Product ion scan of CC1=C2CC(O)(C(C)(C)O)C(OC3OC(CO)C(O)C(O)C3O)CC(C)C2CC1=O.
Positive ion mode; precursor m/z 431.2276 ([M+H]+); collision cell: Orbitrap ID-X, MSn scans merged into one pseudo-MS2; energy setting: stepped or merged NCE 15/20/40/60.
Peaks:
81.070 8
109.101 11
121.101 8
137.096 16
163.112 15
233.154 57
251.164 39
269.175 100
